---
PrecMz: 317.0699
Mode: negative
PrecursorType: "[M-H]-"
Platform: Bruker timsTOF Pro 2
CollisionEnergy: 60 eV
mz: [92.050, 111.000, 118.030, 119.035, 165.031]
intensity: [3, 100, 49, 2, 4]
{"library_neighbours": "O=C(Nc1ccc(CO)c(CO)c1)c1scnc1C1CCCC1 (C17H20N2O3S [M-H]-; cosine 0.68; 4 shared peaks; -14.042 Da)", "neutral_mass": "318.0771", "formula": "C16H15ClN2O3", "fragments": "118.030 C7H4NO-, 111.000 C6H4Cl-", "smiles": "CNC(=O)c1cccc(NC(=O)c2cc(Cl)ccc2OC)c1"}
